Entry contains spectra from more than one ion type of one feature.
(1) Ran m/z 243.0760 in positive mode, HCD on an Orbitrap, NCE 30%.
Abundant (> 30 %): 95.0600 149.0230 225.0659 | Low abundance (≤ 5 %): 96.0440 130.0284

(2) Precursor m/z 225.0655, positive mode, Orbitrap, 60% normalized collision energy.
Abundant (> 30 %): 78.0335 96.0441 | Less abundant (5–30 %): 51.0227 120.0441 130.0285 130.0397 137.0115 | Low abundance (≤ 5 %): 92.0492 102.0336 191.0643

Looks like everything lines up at 242.0687 from 243.0760 as [M+H]+, 242.0688 from 225.0655 as [M+H-H2O]+ neutral.
formula	C13H10N2O3
fragments	from the [M+H-H2O]+ precursor, 130.0285 C8H4NO+; 120.0441 C7H6NO+; 78.0335 C5H4N+
smiles	O=C(O)c1ccccc1C(=O)Nc1ccccn1
name	2-[(pyridin-2-yl)carbamoyl]benzoic acid
